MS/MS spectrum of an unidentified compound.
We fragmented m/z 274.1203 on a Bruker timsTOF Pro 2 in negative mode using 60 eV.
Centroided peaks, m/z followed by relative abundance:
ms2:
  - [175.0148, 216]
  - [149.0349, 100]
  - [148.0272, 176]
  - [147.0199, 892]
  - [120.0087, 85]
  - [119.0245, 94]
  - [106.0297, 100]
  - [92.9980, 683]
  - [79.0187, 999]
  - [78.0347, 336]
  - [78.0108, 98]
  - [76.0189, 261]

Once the [M-H]- adduct is accounted for, M = 274.1203 + 1.0073 = 275.1276 Da.
16 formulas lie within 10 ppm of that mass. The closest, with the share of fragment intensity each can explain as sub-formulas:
C11H18FN3O4 -2.0 ppm, 61%
C14H17N3O3 +2.1 ppm, 100%
C12H22NO4P -3.9 ppm, 89%
C9H18ClN7O +5.2 ppm, 93%
C8H18N7O2P +5.9 ppm, 74%
The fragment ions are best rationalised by C14H17N3O3 (delta +2.1 ppm, RDBE 8).
Formulas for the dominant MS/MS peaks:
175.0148 C8H3N2O3-, loss of C6H13N
149.0349 C7H5N2O2-, loss of C7H11NO
147.0199 C7H3N2O2-, loss of C7H13NO
120.0087 C6H2NO2-, loss of C8H14N2O
119.0245 C6H3N2O-, loss of C8H13NO2
79.0187 C5H3O-, loss of C9H13N3O2
78.0347 C5H4N-, loss of C9H12N2O3
Fragmentation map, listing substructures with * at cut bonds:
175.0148 *C(=O)c1c(C)oc2nc[nH]c(=O)c12
149.0349 *c1c(C)oc2nc[nH]c(=O)c12
147.0199 *c1c(C)oc2nc[nH]c(=O)c12
Structure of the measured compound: N-(1-cyclopropylpropan-2-yl)-6-methyl-4-oxo-3H,4H-furo[2,3-d]pyrimidine-5-carboxamide, C14H17N3O3, Cc1oc2nc[nH]c(=O)c2c1C(=O)NC(C)CC1CC1.
